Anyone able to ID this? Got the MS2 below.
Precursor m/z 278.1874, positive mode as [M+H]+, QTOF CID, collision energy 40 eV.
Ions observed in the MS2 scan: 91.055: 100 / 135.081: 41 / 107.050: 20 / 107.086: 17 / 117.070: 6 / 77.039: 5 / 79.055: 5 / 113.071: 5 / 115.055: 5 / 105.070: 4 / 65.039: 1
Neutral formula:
C15H23N3O2
Connectivity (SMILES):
CCOc1ccccc1CN(C)CCN1CCNC1=O
